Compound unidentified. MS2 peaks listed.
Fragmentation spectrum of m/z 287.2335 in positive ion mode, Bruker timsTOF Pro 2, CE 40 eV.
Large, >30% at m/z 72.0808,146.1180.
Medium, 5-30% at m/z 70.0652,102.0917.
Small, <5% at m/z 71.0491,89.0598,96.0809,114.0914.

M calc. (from [M+H]+): 287.2335 - 1.0073 = 286.2262 Da
My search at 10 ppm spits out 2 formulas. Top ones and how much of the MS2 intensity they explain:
C15H30N2O3 +2.0 ppm, 100%
C13H27FN6 -6.6 ppm, 44%
Since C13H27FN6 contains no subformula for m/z 146.1180, and C15H30N2O3 yields C7H16NO2+, the latter is preferred.
Fragment-based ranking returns C15H30N2O3; error = +2.0 ppm, RDBE = 2.
Identify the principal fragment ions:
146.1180 C7H16NO2+, loss of C8H15NO
102.0917 C5H12NO+, loss of C10H19NO2
89.0598 C4H9O2+, loss of C11H22N2O
72.0808 C4H10N+, loss of C11H21NO3
70.0652 C4H8N+, loss of C11H23NO3
Substructure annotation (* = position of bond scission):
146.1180 *C(C)N(C)CC(O)COC
89.0598 *CC(O)COC
72.0808 *CN(C)C(*)C
70.0652 *CN(C)C(*)C
Hence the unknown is C1CC(C)CCC1NC(=O)C(C)N(C)CC(O)COC, corresponding to C15H30N2O3.
Note: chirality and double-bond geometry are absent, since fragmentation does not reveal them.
